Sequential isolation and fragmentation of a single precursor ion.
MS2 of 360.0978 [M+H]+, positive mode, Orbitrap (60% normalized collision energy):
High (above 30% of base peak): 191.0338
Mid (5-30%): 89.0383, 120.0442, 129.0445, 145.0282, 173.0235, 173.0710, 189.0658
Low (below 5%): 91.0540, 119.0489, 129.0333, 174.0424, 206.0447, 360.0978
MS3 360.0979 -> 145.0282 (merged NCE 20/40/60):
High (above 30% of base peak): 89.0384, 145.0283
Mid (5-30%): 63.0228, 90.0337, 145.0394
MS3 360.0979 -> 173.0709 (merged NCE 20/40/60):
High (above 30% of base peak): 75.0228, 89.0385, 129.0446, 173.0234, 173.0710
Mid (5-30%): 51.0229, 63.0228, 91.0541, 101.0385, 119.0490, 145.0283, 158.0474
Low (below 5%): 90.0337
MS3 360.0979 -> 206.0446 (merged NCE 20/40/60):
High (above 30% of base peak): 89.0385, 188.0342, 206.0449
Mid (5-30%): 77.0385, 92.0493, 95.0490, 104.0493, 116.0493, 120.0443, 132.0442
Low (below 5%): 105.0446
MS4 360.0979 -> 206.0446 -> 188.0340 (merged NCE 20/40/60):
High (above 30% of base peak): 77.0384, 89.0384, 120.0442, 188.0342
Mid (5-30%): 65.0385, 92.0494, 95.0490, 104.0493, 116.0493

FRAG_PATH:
C20H14N3O4+ -(C11H9N3O2)-> C9H5O2+
Question: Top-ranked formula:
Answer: C20H13N3O4
Question: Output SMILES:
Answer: o1nc(-c2ccc3oc(CC)nc3c2)nc1-c1cc2ccccc2oc1=O
